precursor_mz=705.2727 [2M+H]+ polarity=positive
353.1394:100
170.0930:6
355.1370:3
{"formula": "C14H20N6O3S", "precursor_ion": "C28H41N12O6S2+", "instrument": "Bruker timsTOF Pro 2", "collision_energy": "20 eV", "ccs": "257.0"}
